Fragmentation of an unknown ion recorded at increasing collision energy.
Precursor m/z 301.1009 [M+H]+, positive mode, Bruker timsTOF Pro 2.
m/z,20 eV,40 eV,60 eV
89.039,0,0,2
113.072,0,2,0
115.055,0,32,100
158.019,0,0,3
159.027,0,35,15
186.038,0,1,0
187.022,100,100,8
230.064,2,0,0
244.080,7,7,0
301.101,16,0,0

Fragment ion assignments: 187.022 C11H7OS+, 159.027 C10H7S+. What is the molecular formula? C16H16N2O2S. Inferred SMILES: CN1CCN(C(=O)c2cscc2-c2ccccc2)CC1=O.
